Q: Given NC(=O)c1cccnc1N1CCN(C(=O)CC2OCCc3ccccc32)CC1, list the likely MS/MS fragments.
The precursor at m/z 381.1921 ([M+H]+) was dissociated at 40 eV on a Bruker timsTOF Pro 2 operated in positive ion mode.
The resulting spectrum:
<peakList>
  <ion mz="105.071" intensity="0.083" ann="C8H9+"/>
  <ion mz="129.070" intensity="0.038" ann="C10H9+"/>
  <ion mz="133.066" intensity="1.000" ann="C9H9O+"/>
  <ion mz="135.056" intensity="0.043" ann="C7H7N2O+"/>
  <ion mz="147.056" intensity="0.092" ann="C8H7N2O+"/>
  <ion mz="161.071" intensity="0.027" ann="C9H9N2O+"/>
  <ion mz="164.082" intensity="0.035" ann="C8H10N3O+"/>
  <ion mz="173.071" intensity="0.067" ann="C10H9N2O+"/>
  <ion mz="190.062" intensity="0.029" ann="C9H8N3O2+"/>
  <ion mz="190.098" intensity="0.245" ann="C10H12N3O+"/>
  <ion mz="207.125" intensity="0.042" ann="C10H15N4O+"/>
  <ion mz="216.078" intensity="0.070" ann="C11H10N3O2+"/>
</peakList>
CCS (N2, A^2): 192.8
